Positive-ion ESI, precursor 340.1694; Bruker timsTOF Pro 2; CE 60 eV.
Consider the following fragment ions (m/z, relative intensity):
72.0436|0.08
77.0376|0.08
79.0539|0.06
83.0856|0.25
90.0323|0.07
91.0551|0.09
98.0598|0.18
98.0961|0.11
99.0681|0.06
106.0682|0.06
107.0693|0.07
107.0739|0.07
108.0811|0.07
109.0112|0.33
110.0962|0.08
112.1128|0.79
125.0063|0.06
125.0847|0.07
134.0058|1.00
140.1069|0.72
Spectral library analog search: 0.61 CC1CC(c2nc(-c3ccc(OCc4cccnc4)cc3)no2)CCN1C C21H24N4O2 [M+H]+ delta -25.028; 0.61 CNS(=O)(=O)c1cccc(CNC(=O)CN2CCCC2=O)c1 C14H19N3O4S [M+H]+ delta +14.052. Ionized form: [M+H]+. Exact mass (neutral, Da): 339.1617. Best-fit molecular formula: C16H25N3O3S. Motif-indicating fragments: 91.0551 = benzyl/tropylium; 77.0376 = phenyl. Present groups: amide, tertiary amine, sulfonamide, benzene ring, piperidine. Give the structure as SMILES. CC1CC(C(=O)N(C)Cc2ccccc2S(N)(=O)=O)CCN1C.
